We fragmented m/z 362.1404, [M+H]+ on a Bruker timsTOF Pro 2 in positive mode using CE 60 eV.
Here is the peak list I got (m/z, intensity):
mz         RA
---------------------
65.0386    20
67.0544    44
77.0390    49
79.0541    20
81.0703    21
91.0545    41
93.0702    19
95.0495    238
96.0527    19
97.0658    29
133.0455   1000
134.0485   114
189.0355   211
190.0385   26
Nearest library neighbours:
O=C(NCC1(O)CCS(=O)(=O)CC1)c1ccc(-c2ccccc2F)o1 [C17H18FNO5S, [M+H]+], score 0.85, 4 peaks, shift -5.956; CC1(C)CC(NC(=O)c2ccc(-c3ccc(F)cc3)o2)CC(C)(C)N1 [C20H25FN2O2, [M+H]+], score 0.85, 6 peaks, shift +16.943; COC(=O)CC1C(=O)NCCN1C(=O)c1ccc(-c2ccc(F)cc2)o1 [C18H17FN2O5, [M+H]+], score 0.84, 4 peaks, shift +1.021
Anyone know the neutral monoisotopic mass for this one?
361.1326
Determine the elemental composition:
C19H20FNO5
Formula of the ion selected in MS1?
C19H21FNO5+
Peak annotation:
189.0355 C11H6FO2+; 133.0455 C9H6F+; 95.0495 C6H7O+; 91.0545 C7H7+; 77.0390 C6H5+; 67.0544 C5H7+
Which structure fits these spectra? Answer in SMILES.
O=C(NCC(C(=O)O)C1CCOCC1)c1ccc(-c2ccc(F)cc2)o1
